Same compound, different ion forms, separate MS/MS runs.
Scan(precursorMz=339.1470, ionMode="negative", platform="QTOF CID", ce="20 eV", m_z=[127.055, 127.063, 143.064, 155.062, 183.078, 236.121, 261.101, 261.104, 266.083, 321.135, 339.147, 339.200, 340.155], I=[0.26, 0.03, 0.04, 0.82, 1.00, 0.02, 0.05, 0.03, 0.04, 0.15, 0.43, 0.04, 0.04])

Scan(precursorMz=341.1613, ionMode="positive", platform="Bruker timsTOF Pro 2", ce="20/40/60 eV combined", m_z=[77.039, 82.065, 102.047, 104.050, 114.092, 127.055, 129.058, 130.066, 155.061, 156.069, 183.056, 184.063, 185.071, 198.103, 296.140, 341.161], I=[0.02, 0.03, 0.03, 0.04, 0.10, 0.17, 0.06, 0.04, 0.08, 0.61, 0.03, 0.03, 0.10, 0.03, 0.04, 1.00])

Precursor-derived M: 340.1543 from 339.1470 as [M-H]-, 340.1540 from 341.1613 as [M+H]+.
{"formula": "C18H20N4O3", "fragments": "from the [M+H]+ precursor, 185.071 C11H9N2O+, 156.069 C10H8N2+, 155.061 C10H7N2+, 114.092 C6H12NO+, 104.050 C7H6N+", "smiles": "COCC1(C(N)=O)CCCN1C(=O)c1cnnc(-c2ccccc2)c1"}
